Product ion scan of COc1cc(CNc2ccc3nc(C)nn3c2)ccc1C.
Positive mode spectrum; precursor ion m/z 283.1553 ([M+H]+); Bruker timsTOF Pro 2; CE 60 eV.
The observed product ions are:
{148.075, 67} = C9H10NO+ | {135.081, 9} = C9H11O+ | {121.064, 71} = C8H9O+ | {120.057, 9} = C6H6N3+ | {103.055, 8} = C8H7+
{91.055, 14} = C7H7+ | {80.038, 100} | {77.039, 16} = C6H5+
